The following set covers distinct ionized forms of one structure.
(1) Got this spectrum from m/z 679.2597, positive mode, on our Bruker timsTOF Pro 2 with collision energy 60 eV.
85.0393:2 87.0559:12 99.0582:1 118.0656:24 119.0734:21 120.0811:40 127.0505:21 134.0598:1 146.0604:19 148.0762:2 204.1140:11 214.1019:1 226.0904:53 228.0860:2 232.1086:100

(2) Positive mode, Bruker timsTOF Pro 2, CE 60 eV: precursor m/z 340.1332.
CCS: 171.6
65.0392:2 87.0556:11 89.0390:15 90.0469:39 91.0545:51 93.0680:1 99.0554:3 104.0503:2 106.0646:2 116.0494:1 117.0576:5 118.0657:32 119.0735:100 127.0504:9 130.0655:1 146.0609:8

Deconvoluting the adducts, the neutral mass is 339.1262 from 679.2597 as [2M+H]+; 339.1259 from 340.1332 as [M+H]+.
1. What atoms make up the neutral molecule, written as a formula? C15H21N3O4S
2. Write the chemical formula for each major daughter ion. from the [M+H]+ precursor, 119.0735 C8H9N+, 118.0657 C8H8N+, 91.0545 C7H7+, 90.0469 C7H6+, 89.0390 C7H5+
3. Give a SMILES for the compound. CC(C)S(=O)(=O)Cc1cccc(NCC(=O)N2CCNC2=O)c1
